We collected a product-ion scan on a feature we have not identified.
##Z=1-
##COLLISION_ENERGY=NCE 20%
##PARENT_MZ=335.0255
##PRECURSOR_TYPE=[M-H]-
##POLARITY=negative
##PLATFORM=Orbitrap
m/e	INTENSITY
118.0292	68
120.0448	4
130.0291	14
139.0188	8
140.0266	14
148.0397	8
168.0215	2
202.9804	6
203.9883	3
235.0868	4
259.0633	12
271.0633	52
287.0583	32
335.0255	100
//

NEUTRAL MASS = 336.0335
PRECURSOR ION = C15H12ClN2O3S-
FRAGMENTS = 203.9883 C7H7ClNO2S-, 140.0266 C7H7ClN-, 130.0291 C8H4NO-, 120.0448 C7H6NO-, 118.0292 C7H4NO-
FORMULA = C15H13ClN2O3S
RDBE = 10
GROUPS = aniline nitrogen, sulfonamide, benzene ring, aryl chloride
SMILES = Cc1ccc(NS(=O)(=O)Cc2noc3ccccc23)c(Cl)c1
